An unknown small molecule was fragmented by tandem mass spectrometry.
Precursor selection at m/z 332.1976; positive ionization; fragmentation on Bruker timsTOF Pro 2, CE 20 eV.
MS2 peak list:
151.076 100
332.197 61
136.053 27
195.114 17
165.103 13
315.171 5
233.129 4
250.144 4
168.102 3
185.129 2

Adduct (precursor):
[M+H]+
Chemical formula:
C18H25N3O3
Which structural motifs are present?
methoxy, secondary amine, benzene ring, pyrazole
Which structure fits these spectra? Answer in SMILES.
COc1cccc(CNC2CCCOC2c2cnn(C)c2)c1OC
Putative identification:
(2R,3S)-N-[(2,3-dimethoxyphenyl)methyl]-2-(1-methyl-1H-pyrazol-4-yl)oxan-3-amine
